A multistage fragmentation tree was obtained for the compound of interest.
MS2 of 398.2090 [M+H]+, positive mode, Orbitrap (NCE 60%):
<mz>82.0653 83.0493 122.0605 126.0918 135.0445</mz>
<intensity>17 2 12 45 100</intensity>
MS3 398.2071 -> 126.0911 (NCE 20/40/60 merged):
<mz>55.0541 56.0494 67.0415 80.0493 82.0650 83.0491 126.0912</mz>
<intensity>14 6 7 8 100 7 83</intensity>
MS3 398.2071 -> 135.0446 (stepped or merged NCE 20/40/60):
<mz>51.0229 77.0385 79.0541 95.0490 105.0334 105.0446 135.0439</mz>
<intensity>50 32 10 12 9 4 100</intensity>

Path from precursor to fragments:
C22H28N3O4+ -(C15H16N2O3)-> C7H12NO+
C22H28N3O4+ -(C14H21N3O2)-> C8H7O2+
formula	C22H27N3O4
smiles	Cc1cc(C)c(C(=O)N2CCC(CC(=O)NCc3ccc4c(c3)OCO4)CC2)[nH]1
name	N-[(2H-1,3-BENZODIOXOL-5-YL)METHYL]-2-[1-(3,5-DIMETHYL-1H-PYRROLE-2-CARBONYL)PIPERIDIN-4-YL]ACETAMIDE
